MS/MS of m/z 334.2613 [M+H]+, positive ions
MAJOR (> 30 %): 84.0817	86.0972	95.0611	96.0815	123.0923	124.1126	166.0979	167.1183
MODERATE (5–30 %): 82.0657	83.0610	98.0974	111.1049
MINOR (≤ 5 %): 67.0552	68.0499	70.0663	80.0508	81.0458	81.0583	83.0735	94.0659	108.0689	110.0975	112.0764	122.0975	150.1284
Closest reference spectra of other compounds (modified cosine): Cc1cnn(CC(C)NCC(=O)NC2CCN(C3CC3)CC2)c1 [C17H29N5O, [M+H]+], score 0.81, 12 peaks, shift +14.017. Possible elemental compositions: C15H32FN5O2 (+0.1 ppm), C17H36ClN3O (-2.0 ppm), C18H31N5O (+3.5 ppm), C18H39NS2 (+4.9 ppm), C17H35NO5 (+7.5 ppm); 7 CHNOPSFCl formulas within 10 ppm. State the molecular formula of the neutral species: C18H31N5O. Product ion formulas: 167.1183 C9H15N2O+; 123.0923 C7H11N2+; 95.0611 C5H7N2+. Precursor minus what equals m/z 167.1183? C9H17N3. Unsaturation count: 6. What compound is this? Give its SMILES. C1CCCN(C2CCN(C(=O)NC(C)Cc3cnn(C)c3)CC2)C1. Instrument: Bruker timsTOF Pro 2. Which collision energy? 60 eV. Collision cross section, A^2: 174.1.
